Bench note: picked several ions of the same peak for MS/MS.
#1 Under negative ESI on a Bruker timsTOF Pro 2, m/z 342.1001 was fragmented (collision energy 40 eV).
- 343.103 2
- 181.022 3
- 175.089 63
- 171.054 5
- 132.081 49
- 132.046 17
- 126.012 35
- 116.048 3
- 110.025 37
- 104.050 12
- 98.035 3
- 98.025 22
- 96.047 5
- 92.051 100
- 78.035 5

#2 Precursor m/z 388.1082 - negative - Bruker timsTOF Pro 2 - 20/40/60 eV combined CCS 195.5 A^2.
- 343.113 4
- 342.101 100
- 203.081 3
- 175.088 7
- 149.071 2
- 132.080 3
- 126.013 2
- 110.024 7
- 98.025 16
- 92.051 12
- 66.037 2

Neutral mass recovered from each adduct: 343.1074 from 342.1001 as [M-H]-; 343.1100 from 388.1082 as [M+HCOO]-.
formula: C18H18ClN3O2
fragments: from the [M-H]- precursor, 132.081 C9H10N-; 126.012 C6H5ClN-; 110.025 C5H4NO2-; 98.025 C4H4NO2-; 92.051 C6H6N-
smiles: O=C(CCc1ccncc1)NC1CCN(c2ccc(Cl)cc2)C1=O
name: N-[1-(4-chlorophenyl)-2-oxopyrrolidin-3-yl]-3-(pyridin-4-yl)propanamide
